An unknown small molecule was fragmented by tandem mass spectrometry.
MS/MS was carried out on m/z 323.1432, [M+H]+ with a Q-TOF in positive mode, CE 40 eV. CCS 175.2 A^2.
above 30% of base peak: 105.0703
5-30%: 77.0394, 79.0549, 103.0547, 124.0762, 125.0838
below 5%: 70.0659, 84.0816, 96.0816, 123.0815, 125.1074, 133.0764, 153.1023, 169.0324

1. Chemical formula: C16H22N2O3S
2. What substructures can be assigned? lactam, sulfonamide, benzene ring
3. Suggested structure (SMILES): C1(=O)C(N(C)S(=O)(=O)c2ccc(C)c(C)c2)CCN1CC=C
